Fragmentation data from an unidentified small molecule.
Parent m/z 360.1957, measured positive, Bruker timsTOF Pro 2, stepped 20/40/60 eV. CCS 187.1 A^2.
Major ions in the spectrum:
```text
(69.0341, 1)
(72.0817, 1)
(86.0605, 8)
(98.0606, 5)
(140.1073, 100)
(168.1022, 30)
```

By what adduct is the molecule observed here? [M+H]+. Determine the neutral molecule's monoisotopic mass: 359.1879. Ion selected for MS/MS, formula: C16H30N3O4S+. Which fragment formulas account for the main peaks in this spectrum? 168.1022 C9H14NO2+, 140.1073 C8H14NO+, 98.0606 C5H8NO+, 86.0605 C4H8NO+. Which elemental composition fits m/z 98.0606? C5H8NO+. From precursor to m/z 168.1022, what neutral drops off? C7H16N2O2S. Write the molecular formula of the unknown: C16H29N3O4S. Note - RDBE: 4. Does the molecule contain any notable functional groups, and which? amide, lactam, sulfonamide, piperidine. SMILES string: CC(C)C(C(=O)N(C)C1CCN(S(C)(=O)=O)CC1)N1CCCC1=O. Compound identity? N-(1-methanesulfonylpiperidin-4-yl)-N,3-dimethyl-2-(2-oxopyrrolidin-1-yl)butanamide.
